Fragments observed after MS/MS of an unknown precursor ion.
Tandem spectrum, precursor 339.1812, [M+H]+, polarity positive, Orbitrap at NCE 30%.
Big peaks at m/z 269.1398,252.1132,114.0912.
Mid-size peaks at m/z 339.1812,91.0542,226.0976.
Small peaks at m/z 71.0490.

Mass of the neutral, [M+H]+ basis: 339.1812 - 1.0073 = 338.1739 Da
Q: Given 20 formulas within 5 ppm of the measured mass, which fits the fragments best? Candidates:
C9H20F2N10O2 +0.1 ppm, 100%
C19H22N4O2 -1.0 ppm, 100%
C10H24FN8O2P -1.4 ppm, 100%
C12H19FN10O +3.5 ppm, 100%
Coverage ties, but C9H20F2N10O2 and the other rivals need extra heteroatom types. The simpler C19H22N4O2 is right (-1.0 ppm; RDBE 11).
Taking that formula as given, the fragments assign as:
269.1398 C15H17N4O+, loss of C4H6O
252.1132 C15H14N3O+, loss of C4H9NO
226.0976 C13H12N3O+, loss of C6H11NO
114.0912 C6H12NO+, loss of C13H11N3O
91.0542 C7H7+, loss of C12H16N4O2; benzyl/tropylium
Structural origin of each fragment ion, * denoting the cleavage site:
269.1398 *NCCn1c(=O)n(Cc2ccccc2)c2cccnc21
252.1132 *CCn1c(=O)n(Cc2ccccc2)c2cccnc21
226.0976 *n1c(=O)n(Cc2ccccc2)c2cccnc21
114.0912 *CCNC(=O)CCC
Thus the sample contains N-(2-{1-BENZYL-2-OXO-1H,2H,3H-IMIDAZO[4,5-B]PYRIDIN-3-YL}ETHYL)BUTANAMIDE (C19H22N4O2), drawn as C(CC)C(=O)NCCn1c(=O)n(Cc2ccccc2)c2cccnc21.
